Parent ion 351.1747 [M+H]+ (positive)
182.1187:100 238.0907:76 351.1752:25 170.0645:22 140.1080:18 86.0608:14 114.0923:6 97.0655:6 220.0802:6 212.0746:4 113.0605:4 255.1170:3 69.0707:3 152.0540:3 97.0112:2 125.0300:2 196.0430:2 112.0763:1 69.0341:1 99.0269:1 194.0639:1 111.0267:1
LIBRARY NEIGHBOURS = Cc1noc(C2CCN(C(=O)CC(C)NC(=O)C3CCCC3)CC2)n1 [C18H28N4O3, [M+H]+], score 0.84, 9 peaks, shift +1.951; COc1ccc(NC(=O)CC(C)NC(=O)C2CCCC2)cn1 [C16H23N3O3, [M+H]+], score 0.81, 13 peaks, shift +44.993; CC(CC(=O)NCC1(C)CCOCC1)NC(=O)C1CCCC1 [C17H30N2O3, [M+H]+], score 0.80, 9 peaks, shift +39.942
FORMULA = C18H26N2O3S
FRAGMENTS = 238.0907 C12H16NO2S+; 182.1187 C10H16NO2+; 170.0645 C8H12NOS+
SMILES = CC(CC(=O)N1CCOC(c2cccs2)C1)NC(=O)C1CCCC1
INSTRUMENT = Bruker timsTOF Pro 2
COLLISION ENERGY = stepped 20/40/60 eV
CCS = 187.7
